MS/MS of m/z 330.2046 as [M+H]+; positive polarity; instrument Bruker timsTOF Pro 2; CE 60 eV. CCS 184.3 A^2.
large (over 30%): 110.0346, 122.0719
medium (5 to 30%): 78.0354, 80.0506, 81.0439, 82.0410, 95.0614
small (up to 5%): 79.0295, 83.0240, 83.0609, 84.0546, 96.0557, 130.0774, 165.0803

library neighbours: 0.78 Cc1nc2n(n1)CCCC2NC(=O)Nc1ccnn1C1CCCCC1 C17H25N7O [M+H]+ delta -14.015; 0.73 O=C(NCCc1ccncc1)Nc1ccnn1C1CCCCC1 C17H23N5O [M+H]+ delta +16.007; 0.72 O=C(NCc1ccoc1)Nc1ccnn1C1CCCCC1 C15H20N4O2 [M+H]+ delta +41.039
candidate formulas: C15H28ClN5O (-2.8 ppm), C16H23N7O (+2.8 ppm), C18H29F2NS (-4.7 ppm), C21H25F2N (+5.5 ppm), C10H28ClN7O3 (+9.4 ppm); 23 CHNOPSFCl formulas within 10 ppm
formula: C16H23N7O
precursor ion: C16H24N7O+
fragments: 122.0719 C6H8N3+; 110.0346 C4H4N3O+; 95.0614 C5H7N2+
smiles: O=C(NCCNc1ncccn1)Nc1ccnn1C1CCCCC1
